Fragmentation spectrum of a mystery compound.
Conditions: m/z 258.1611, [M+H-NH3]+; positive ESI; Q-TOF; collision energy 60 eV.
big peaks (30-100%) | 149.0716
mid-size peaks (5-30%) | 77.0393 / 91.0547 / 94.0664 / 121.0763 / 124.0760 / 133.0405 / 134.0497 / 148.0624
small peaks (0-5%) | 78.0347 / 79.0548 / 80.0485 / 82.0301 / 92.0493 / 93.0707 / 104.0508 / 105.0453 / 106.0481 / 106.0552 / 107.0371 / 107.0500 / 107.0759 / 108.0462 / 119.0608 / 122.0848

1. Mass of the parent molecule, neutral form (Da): 274.1794
2. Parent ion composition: C15H20N3O+
3. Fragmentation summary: 149.0716 C8H9N2O+; 148.0624 C8H8N2O+; 133.0405 C7H5N2O+; 121.0763 C7H9N2+; 77.0393 C6H5+
4. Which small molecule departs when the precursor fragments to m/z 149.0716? C7H11N
5. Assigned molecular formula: C15H22N4O
6. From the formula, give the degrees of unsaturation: 7
7. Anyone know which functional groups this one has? primary amine; urea; pyridine; pyrrolidine
8. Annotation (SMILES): Cc1cc(NC(=O)N2CC(N)C3(CCC3)C2)c(C)cn1
